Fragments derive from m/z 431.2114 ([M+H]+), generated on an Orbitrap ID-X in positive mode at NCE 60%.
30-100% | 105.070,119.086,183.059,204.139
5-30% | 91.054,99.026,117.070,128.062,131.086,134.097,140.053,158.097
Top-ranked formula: C22H30N4O3S. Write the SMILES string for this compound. Cc1ccc(C(CN2CCOCC2)NC(=O)C(=O)NCCc2sc(C)nc2C)cc1.
